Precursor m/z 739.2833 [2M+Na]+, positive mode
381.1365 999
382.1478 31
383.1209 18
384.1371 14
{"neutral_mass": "358.1463", "formula": "C18H22N4O2S", "instrument": "Bruker timsTOF Pro 2", "collision_energy": "60 eV", "ccs": "273.9"}
